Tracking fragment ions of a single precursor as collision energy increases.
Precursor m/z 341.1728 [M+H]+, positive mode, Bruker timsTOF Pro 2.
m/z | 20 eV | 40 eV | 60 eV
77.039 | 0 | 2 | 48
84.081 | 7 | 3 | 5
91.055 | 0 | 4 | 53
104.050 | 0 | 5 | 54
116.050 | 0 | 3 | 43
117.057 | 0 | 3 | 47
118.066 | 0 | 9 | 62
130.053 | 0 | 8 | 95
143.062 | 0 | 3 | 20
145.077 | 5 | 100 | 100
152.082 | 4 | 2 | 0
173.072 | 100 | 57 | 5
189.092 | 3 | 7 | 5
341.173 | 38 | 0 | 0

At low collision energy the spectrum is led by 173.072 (C10H9N2O+); at high energy, 145.077 (C9H9N2+) takes over.
Fragments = 173.072 C10H9N2O+, 145.077 C9H9N2+, 143.062 C9H7N2+, 130.053 C8H6N2+, 118.066 C8H8N+, 117.057 C8H7N+, 116.050 C8H6N+, 104.050 C7H6N+
Formula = C17H20N6O2
Name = 3-(dimethylamino)-5-[2-(5-oxo-2,5-dihydro-1H-1,2,4-triazol-3-yl)piperidine-1-carbonyl]benzonitrile
Smiles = [nH]1[nH]c(C2CCCCN2C(=O)c2cc(C#N)cc(N(C)C)c2)nc1=O
